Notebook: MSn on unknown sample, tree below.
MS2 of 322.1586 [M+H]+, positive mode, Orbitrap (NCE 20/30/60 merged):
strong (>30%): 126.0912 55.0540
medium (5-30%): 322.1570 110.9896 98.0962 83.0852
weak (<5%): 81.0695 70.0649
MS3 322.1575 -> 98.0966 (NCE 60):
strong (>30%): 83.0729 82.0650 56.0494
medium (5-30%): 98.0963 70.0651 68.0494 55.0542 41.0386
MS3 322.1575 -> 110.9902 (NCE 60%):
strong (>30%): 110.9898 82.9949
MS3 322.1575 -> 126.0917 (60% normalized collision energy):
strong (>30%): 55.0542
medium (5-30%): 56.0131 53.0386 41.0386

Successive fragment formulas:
C16H24N3O2S+ -(C10H12N2O2S)-> C6H12N+
C16H24N3O2S+ -(C11H21N3O)-> C5H3OS+
C16H24N3O2S+ -(C9H12N2OS)-> C7H12NO+
State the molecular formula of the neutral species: C16H23N3O2S
Elucidated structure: O=C(c1cccs1)N1CCN(C(=O)N2CCCCCC2)CC1
Assigned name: 1-{[4-(2-thienylcarbonyl)-1-piperazinyl]carbonyl}azepane
